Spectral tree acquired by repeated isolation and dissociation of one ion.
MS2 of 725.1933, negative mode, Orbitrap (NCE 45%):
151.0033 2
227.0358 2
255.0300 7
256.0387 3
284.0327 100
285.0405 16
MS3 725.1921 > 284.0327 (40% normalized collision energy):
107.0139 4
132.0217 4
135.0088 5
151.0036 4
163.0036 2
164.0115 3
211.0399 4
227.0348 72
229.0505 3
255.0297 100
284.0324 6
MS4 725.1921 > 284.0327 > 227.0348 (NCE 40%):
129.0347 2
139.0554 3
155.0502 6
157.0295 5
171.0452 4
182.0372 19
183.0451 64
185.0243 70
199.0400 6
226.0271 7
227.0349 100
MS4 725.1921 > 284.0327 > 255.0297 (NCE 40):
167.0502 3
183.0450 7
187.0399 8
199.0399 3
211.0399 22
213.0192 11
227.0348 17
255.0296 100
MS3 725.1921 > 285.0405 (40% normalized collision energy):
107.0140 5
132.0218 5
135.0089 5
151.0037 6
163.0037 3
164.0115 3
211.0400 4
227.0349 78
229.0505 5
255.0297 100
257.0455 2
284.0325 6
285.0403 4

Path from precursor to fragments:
C32H37O19- -(C17H29O13)-> C15H8O6- -(CHO)-> C14H7O5-
C32H37O19- -(C17H28O13)-> C15H9O6-
Adduct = [M-H]-
Formula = C32H38O19
Smiles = c1(-c2ccc(O)cc2)oc2cc(O)cc(O)c2c(=O)c1OC1OC(COC2OC(C)C(O)C(O)C2O)C(O)C(O)C1OC1OCC(O)C(O)C1O
Name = Camelliaside B
